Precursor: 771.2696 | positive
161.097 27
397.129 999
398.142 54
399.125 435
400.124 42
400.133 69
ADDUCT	[2M+Na]+
FORMULA	C20H23ClN2O3
GROUPS	amide, imide, benzene ring, aryl chloride
SMILES	CC(C(=O)NC1CCc2cc(Cl)ccc21)N1C(=O)C2CCCCC2C1=O
INSTRUMENT	Bruker timsTOF Pro 2
COLLISION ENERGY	20/40/60 eV combined
CCS	268.8
